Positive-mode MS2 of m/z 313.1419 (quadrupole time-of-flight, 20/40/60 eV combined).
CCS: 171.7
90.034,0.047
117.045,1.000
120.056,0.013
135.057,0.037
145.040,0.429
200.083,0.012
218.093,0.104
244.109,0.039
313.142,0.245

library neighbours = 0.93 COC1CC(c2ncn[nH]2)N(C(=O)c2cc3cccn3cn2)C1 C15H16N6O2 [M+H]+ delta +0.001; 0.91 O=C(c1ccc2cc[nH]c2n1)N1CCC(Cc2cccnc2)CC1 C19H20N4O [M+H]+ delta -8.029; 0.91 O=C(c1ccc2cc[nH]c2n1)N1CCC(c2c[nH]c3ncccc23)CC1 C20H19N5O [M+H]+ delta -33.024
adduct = [M+H]+
neutral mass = 312.1335
formula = C15H16N6O2
fragments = 244.109 C13H14N3O2+; 218.093 C11H12N3O2+; 145.040 C8H5N2O+; 135.057 C7H7N2O+; 117.045 C7H5N2+
name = 5-[(2S,4R)-4-methoxy-1-{1H-pyrrolo[2,3-b]pyridine-6-carbonyl}pyrrolidin-2-yl]-1H-1,2,4-triazole
smiles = n1c(C(=O)N2CC(OC)CC2c2ncn[nH]2)ccc2cc[nH]c12
